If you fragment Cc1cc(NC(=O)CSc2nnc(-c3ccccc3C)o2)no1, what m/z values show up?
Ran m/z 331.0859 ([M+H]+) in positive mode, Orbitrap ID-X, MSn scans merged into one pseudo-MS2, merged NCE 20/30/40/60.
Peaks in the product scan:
[119.0490, 100] [91.0541, 98](C7H7+) [65.0384, 66] [173.0709, 22] [139.0500, 17](C6H7N2O2+) [331.0855, 16](C15H15N4O3S+) [117.0571, 15] [159.0552, 13](C9H7N2O+) [116.0492, 12] [117.0697, 12] [90.0463, 11](C7H6+) [233.0380, 10](C11H9N2O2S+) [109.0646, 10] [89.0384, 9](C7H5+) [133.0758, 7](C8H9N2+) [115.0540, 7].
